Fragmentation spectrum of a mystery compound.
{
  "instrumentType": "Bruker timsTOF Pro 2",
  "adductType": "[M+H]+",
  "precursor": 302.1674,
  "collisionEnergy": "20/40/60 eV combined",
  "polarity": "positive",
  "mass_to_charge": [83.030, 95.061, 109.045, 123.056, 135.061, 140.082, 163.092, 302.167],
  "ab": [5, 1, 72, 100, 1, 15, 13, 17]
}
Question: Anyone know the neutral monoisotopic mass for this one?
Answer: 301.1590
Question: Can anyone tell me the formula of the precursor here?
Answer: C17H21FN3O+
Question: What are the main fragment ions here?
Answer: 140.082 C6H10N3O+; 123.056 C6H7N2O+; 109.045 C7H6F+
Question: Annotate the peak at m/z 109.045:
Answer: C7H6F+
Question: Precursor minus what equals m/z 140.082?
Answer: C11H11F
Question: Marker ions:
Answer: 109.045 = fluorobenzyl
Question: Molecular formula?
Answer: C17H20FN3O
Question: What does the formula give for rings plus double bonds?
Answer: 9
Question: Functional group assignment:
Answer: amide; benzene ring; pyrazole; aryl fluoride
Question: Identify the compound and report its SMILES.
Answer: Cc1[nH]nc(C(=O)NCC2(c3ccc(F)cc3)CCC2)c1C
